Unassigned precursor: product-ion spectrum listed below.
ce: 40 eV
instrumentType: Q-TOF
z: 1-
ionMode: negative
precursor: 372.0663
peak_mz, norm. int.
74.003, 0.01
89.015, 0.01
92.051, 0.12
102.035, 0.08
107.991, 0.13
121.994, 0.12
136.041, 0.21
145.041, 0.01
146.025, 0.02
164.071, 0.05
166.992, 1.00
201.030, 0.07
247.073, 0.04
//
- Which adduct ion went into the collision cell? [M-H]-
- Which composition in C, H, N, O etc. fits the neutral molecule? C17H15N3O5S
- Structure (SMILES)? CCOC(=O)c1ccccc1NC(=O)Cn1c(-c2cccs2)noc1=O
